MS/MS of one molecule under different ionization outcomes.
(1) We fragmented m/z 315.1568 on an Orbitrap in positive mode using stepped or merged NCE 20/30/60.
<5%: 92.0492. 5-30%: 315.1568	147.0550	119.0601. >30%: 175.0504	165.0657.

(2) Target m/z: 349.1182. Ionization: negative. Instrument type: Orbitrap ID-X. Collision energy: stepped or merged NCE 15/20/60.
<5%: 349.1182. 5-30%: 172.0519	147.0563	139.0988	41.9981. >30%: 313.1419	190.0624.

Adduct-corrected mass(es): 314.1495 from 315.1568 as [M+H]+; 314.1488 from 349.1182 as [M+Cl]-.
Which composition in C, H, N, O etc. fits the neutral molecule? C15H18N6O2
Assign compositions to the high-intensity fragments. from the [M+Cl]- precursor, 313.1419 C15H17N6O2-; 190.0624 C9H8N3O2-; 147.0563 C8H7N2O-; 139.0988 C6H11N4-; 41.9981 CNO-
Output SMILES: CC(C)c1n[nH]c(CNC(=O)c2ccc3[nH]c(=O)n(C)c3c2)n1
